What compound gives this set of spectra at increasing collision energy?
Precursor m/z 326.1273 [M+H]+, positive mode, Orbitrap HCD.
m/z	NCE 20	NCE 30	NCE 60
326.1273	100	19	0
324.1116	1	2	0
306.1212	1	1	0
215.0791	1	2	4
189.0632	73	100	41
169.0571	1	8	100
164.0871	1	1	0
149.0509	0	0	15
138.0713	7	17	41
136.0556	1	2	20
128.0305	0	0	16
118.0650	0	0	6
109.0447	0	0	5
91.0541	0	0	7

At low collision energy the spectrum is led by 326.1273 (C16H16F4N3+); at high energy, 169.0571 (C8H7F2N2+) takes over.
1. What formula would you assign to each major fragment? 189.0632 C8H8F3N2+; 169.0571 C8H7F2N2+; 149.0509 C8H6FN2+; 138.0713 C8H9FN+; 136.0556 C8H7FN+; 128.0305 C6H4F2N+
2. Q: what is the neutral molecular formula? C16H15F4N3
3. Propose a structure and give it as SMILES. Fc1ccc(N2CCN(c3ncccc3C(F)(F)F)CC2)cc1
